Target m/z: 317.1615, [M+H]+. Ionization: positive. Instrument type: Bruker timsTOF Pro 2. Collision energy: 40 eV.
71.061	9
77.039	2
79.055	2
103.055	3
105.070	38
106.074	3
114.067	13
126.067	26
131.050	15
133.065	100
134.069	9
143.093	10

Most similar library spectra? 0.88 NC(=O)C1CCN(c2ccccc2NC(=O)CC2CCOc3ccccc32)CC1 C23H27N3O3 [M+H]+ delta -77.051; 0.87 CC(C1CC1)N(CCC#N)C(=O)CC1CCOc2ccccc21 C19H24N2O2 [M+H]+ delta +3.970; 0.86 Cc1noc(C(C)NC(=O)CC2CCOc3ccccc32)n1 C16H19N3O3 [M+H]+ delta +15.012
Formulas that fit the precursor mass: C13H21FN4O4 (-1.5 ppm), C16H20N4O3 (+2.2 ppm), C16H20F4N2 (-6.4 ppm); 36 CHNOPSFCl formulas within 10 ppm
Which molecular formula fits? C16H20N4O3
Major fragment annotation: 133.065 C9H9O+; 131.050 C9H7O+; 126.067 C5H8N3O+; 114.067 C4H8N3O+; 105.070 C8H9+
2D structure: CN(C)c1noc(CNC(=O)CC2CCOc3ccccc32)n1
